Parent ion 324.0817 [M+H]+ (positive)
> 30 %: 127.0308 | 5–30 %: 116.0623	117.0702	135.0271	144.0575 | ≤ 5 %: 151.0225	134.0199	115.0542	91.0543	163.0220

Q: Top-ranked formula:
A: C14H14FN3O3S
Q: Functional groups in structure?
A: amide, sulfone, benzene ring, pyrazole, aryl fluoride
Q: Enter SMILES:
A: c1cccc2c1C(NC(=O)c1n[nH]c(C)c1F)CCS2(=O)=O
Q: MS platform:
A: Bruker timsTOF Pro 2
Q: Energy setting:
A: 40 eV
Q: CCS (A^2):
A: 169.2
